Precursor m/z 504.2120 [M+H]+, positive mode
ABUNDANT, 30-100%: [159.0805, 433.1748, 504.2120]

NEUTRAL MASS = 503.2032
FORMULA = C26H28F3N3O4
PRECURSOR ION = C26H29F3N3O4+
SMILES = c1c(C(F)(F)F)cnn1-c1c(C)cc(OC(CCC)c2ccc(C(=O)NCCC(=O)O)cc2)cc1C
NAME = glucagon receptor antagonists-4
INSTRUMENT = Orbitrap ID-X
COLLISION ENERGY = 20% (normalized)
